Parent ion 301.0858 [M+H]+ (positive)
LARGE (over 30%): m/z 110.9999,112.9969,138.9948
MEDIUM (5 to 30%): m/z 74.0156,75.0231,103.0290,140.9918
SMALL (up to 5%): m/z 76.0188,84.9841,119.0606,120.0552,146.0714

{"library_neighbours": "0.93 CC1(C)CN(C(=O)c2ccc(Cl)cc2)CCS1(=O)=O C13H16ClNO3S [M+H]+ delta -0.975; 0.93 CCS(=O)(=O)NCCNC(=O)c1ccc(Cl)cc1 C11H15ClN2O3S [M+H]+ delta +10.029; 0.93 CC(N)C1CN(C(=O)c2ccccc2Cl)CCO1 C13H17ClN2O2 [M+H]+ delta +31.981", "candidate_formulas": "C15H13ClN4O (+2.4 ppm), C14H13N4O2P (+3.0 ppm), C18H9FN4 (-8.7 ppm); 58 CHNOPSFCl formulas within 10 ppm", "formula": "C15H13ClN4O", "smiles": "N#Cc1ccc(NCCNC(=O)c2ccccc2Cl)nc1", "name": "2-chloro-N-{2-[(5-cyanopyridin-2-yl)amino]ethyl}benzamide", "instrument": "Bruker timsTOF Pro 2", "collision_energy": "60 eV", "ccs": "172.3"}
